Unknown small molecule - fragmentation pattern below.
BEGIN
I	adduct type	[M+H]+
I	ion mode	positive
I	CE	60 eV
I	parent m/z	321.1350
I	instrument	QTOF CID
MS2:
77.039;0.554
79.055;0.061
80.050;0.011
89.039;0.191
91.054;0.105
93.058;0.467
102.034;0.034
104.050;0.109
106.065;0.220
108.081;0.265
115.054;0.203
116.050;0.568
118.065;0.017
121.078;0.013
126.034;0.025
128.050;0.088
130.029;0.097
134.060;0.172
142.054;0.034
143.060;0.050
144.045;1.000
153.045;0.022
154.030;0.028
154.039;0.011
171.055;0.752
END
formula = C18H16N4O2
name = N-(4-carbamoyl-3-methylphenyl)-3-phenyl-1H-pyrazole-4-carboxamide
smiles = Cc1cc(NC(=O)c2c[nH]nc2-c2ccccc2)ccc1C(N)=O
